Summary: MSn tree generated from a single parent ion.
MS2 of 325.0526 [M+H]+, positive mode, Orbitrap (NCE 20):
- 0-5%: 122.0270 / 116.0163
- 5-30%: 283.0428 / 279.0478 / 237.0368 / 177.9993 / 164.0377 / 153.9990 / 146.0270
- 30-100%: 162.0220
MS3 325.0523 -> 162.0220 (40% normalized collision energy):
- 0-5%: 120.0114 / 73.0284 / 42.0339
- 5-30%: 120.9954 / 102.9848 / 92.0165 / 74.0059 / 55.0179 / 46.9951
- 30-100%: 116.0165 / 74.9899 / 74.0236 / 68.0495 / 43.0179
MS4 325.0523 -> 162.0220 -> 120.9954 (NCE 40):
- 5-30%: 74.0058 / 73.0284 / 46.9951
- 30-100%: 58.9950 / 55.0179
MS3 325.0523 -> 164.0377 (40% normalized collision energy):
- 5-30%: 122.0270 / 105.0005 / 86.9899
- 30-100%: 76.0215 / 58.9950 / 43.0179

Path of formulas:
C10H17N2O6S2+ -(C5H9NO3S)-> C5H8NO3S+ -(C2H3N)-> C3H5O3S+
C10H17N2O6S2+ -(C5H7NO3S)-> C5H10NO3S+
Question: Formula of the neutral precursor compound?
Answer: C10H16N2O6S2
Question: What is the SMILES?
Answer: CC(=O)NC(CSSCC(NC(C)=O)C(=O)O)C(=O)O
Question: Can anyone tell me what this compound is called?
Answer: N,N'-Diacetyl-L-cystine
